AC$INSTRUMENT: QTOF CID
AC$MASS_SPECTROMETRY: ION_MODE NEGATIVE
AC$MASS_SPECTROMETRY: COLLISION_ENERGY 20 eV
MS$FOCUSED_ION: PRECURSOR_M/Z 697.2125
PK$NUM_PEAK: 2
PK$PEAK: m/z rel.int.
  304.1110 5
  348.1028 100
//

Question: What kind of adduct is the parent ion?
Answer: [2M-H]-
Question: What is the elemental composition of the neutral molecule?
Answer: C16H19N3O4S
